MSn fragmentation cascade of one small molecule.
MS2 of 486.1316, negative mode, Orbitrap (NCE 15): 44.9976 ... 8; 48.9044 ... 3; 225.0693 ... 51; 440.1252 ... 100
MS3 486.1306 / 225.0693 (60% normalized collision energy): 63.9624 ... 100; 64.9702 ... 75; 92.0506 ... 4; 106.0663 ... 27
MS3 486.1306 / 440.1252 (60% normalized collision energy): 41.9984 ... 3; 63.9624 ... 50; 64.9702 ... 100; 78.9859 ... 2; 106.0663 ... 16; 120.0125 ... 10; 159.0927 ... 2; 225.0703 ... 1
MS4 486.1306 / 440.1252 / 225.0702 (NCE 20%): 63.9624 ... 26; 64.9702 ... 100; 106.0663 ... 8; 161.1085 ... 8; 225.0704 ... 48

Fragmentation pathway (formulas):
C21H23F3N3O5S-, minus CH2O2 gives C20H21F3N3O3S-, minus C10H8F3NO gives C10H13N2O2S-
1. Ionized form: [M+HCOO]-
2. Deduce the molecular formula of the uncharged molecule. C20H22F3N3O3S
3. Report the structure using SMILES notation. O=C(NCCS(=O)(=O)N1CCN(c2ccccc2)CC1)c1ccccc1C(F)(F)F
